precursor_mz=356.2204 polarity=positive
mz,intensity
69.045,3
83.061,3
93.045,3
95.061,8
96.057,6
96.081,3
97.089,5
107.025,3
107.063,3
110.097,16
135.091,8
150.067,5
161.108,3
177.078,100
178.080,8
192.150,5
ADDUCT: [M+H]+
FORMULA: C18H25N7O
FRAGMENTS: 192.150 C11H18N3+, 177.078 C8H9N4O+, 135.091 C8H11N2+, 110.097 C7H12N+, 97.089 C6H11N+, 96.081 C6H10N+, 95.061 C5H7N2+
GROUPS: tertiary amine, piperidine, pyrazole, pyrimidine
SMILES: n1oc2ncnc(N(C)CC3CCCN(C)C3c3ccnn3C)c2c1C
INSTRUMENT: Bruker timsTOF Pro 2
COLLISION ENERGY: 40 eV
CCS: 184.9
